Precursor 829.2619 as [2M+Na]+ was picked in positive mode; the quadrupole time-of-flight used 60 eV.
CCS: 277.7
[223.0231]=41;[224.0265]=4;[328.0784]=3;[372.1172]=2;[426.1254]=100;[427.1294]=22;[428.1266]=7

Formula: C20H22FN3O3S
